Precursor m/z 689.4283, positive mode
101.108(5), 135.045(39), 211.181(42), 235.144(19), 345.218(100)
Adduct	[2M+H]+
Formula	C20H28N2O3
Smiles	Cc1cc(C(=O)N2CCCN(C(=O)CC3CCCC3)CC2)ccc1O
Name	2-cyclopentyl-1-[4-(4-hydroxy-3-methylbenzoyl)-1,4-diazepan-1-yl]ethan-1-one
Instrument	Bruker timsTOF Pro 2
Collision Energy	20/40/60 eV combined
Ccs	261.0
